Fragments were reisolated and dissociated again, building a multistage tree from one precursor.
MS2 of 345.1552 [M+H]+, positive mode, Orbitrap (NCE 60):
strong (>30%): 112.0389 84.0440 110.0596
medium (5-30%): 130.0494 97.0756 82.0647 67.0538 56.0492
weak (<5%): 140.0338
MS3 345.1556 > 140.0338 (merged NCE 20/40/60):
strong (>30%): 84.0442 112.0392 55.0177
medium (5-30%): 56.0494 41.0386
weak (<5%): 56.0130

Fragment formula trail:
C17H21N4O4+ -(C11H15N3O)-> C6H6NO3+
formula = C17H20N4O4
smiles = Cc1cc(C)n(C(CNC(=O)CN2C(=O)CCC2=O)c2ccco2)n1
